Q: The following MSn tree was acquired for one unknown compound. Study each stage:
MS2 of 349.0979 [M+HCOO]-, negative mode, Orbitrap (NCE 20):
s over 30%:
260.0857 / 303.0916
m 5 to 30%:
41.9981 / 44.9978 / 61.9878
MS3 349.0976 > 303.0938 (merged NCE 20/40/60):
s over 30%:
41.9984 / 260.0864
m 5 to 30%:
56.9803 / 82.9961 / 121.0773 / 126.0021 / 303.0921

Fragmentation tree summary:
C15H17N4O4S- -(CH2O2)-> C14H15N4O2S-
Q: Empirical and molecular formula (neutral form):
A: C14H16N4O2S
Q: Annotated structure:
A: c1cnc(C2CCN(C(=O)c3ccc(C(N)=O)s3)CC2)[nH]1
